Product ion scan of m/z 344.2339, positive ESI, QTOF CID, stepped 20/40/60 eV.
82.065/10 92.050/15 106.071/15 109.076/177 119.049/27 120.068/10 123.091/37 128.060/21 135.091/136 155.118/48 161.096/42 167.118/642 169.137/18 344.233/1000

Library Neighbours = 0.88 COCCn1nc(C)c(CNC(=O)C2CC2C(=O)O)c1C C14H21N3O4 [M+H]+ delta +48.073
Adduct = [M+H]+
Formula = C20H29N3O2
Smiles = COCCn1nc(C)c(CNCc2ccc3c(c2)CC(C)(C)O3)c1C
